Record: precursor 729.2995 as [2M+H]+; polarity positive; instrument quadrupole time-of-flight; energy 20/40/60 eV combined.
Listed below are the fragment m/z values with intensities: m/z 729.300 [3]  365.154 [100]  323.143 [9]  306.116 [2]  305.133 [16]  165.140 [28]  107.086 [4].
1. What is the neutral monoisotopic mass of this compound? 364.1457
2. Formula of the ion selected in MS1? C36H49N4O8S2+
3. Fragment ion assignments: 165.140 C10H17N2+; 107.086 C8H11+
4. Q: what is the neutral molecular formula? C18H24N2O4S
5. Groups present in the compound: amide; sulfone; benzene ring; pyrrolidine
6. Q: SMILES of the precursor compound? CC(=O)N1CCCC1C1CCCN1C(=O)c1ccc(S(C)(=O)=O)cc1
